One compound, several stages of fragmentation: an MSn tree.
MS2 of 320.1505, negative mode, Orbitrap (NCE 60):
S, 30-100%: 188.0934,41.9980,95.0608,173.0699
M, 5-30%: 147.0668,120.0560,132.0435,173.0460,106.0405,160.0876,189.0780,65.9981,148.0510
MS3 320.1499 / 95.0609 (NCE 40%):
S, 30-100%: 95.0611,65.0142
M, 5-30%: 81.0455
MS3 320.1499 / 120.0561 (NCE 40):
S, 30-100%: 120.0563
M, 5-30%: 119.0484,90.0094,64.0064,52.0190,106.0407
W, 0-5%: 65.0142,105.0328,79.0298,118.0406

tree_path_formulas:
C18H18N5O-, minus C13H11N3O gives C5H7N2-
- Adduct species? [M-H]-
- Formula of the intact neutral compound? C18H19N5O
- Candidate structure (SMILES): Cc1ccc(C)c(C(=O)Nc2cnc(-n3nc(C)cc3C)nc2)c1
